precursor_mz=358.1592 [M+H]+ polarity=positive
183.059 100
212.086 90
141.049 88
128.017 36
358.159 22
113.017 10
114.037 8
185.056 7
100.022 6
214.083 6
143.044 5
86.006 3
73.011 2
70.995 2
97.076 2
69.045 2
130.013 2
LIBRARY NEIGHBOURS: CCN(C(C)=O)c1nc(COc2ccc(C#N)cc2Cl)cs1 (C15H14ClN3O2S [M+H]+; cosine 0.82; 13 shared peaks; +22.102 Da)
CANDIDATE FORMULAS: C19H20F5N (+0.9 ppm), C10H25FN7O2PS (+2.0 ppm), C19H23N3O2S (+2.3 ppm), C15H29ClFNO3S (-6.0 ppm); 66 CHNOPSFCl formulas within 10 ppm
FORMULA: C19H23N3O2S
PRECURSOR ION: C19H24N3O2S+
FRAGMENTS: 212.086 C9H14N3OS+; 183.059 C8H11N2OS+; 141.049 C6H9N2S+; 113.017 C4H5N2S+; 100.022 C4H6NS+
GROUPS: amide, phenol, tertiary amine, benzene ring, thiazole
SMILES: c1sc(N(CC)C(C)=O)nc1CN1CC=C(c2ccc(O)cc2)CC1
INSTRUMENT: Bruker timsTOF Pro 2
COLLISION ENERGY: stepped 20/40/60 eV
CCS: 191.6
